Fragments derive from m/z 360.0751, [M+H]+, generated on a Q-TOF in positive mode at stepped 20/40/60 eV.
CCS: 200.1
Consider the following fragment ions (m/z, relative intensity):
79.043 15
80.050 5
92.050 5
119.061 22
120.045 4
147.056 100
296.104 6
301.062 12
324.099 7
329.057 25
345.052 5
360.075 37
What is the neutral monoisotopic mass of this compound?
359.0673
Key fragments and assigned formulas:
329.057 C16H12ClN3O3+, 119.061 C7H7N2+, 79.043 C5H5N+
What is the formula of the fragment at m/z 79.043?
C5H5N+
Which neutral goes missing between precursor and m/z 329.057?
CH3O
Elemental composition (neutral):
C17H14ClN3O4
Degrees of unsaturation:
12
Propose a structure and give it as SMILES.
COc1cc(OC)c(NC(=O)c2cc(-c3ccncc3)on2)cc1Cl
